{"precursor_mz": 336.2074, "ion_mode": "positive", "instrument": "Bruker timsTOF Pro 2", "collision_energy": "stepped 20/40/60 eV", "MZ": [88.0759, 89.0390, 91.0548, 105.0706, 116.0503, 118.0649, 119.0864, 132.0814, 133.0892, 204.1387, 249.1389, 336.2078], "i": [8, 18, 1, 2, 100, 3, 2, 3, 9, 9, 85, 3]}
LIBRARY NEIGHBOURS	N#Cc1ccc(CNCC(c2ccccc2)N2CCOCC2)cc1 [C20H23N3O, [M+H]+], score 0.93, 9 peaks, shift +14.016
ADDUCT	[M+H]+
FORMULA	C21H25N3O
NAME	3-({[2-(3-methylphenyl)-2-(morpholin-4-yl)ethyl]amino}methyl)benzonitrile
SMILES	Cc1cccc(C(CNCc2cccc(C#N)c2)N2CCOCC2)c1
